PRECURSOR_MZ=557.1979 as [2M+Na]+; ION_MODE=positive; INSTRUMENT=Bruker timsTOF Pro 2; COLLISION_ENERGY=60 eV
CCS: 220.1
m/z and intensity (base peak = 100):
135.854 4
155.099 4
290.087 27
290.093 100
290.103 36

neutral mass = 267.1041
formula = C12H17N3O2S
fragments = 290.093 C12H17N3NaO2S+
